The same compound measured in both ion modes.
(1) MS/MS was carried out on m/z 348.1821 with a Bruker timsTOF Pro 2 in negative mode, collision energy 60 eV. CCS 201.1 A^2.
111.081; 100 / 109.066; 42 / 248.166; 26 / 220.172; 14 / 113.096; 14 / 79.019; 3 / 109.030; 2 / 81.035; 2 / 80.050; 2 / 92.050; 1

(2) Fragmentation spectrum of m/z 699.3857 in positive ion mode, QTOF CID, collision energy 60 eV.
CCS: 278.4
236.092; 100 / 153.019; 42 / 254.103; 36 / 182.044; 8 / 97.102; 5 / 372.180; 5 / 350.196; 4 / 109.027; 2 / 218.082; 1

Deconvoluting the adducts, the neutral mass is 349.1894 from 348.1821 as [M-H]-; 349.1892 from 699.3857 as [2M+H]+.
Elemental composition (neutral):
C19H27NO5
Annotate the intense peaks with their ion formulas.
from the [M-H]- precursor, 248.166 C15H22NO2-, 220.172 C14H22NO-, 113.096 C7H13O-, 111.081 C7H11O-, 109.066 C7H9O-
Annotation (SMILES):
Cc1cc(C(=O)N2CCC(OC3CCC(C)CC3)CC2)oc1C(=O)O
What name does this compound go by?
3-methyl-5-{4-[(4-methylcyclohexyl)oxy]piperidine-1-carbonyl}furan-2-carboxylic acid
